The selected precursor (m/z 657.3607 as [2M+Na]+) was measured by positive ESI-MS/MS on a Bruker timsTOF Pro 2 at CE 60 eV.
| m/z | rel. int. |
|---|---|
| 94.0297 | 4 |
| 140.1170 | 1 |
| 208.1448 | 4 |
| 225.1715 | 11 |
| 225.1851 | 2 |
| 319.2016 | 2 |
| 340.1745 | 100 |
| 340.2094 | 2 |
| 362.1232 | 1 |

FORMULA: C16H23N5O2
PRECURSOR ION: C32H46N10NaO4+
SMILES: Cn1nc(CC2CCCCC2NC(=O)c2cc[nH]c2)n(C)c1=O
